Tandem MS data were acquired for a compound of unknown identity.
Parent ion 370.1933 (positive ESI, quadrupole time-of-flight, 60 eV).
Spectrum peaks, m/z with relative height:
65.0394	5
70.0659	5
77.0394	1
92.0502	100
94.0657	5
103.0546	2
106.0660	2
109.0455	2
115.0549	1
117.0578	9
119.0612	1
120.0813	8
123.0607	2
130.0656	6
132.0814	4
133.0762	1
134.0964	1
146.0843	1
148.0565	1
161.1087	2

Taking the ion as [M+H]+, the neutral mass is 370.1933 - 1.0073 = 369.1860 Da.
52 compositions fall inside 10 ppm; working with C21H24FN3O2 (+2.1 ppm; RDBE 11).
Fragment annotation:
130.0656 C9H8N+, loss of C12H17FN2O2
117.0578 C8H7N+, loss of C13H18FN2O2
94.0657 C6H8N+, loss of C15H17FN2O2
70.0659 C4H8N+, loss of C17H17FN2O2
Fragment-to-structure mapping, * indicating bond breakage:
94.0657 *Cc1cccnc1
Taken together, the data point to O=C(CN(Cc1cccnc1)C1CC1)N1CCOC(c2ccc(F)cc2)C1 (C21H24FN3O2).
